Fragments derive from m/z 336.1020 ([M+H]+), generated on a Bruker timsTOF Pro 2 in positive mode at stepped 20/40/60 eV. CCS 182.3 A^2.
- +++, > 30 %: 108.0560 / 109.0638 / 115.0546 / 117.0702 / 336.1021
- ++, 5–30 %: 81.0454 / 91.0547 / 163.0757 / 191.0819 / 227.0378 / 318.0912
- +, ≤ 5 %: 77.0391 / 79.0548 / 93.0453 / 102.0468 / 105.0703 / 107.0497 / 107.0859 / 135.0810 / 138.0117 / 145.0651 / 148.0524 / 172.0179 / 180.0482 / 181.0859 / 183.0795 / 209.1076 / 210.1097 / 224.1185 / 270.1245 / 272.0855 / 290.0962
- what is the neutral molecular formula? C15H17N3O4S
- Exercise: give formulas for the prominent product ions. 117.0702 C9H9+; 115.0546 C9H7+; 108.0560 C5H6N3+
- Diagnostic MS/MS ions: 77.0391 = phenyl
- Candidate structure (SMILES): CC(C)(C(=O)O)c1ccc(S(=O)(=O)NCc2ncccn2)cc1
